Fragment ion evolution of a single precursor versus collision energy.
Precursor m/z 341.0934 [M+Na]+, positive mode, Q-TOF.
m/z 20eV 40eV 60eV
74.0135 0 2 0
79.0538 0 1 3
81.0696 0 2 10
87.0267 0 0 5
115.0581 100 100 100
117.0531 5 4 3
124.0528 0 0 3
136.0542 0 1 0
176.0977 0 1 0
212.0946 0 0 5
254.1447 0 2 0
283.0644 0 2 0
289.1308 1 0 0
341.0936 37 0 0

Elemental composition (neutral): C16H18N2O3S. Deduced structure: Cc1nnc(-c2cccc(C(=O)OCC3CCSCC3)c2)o1.
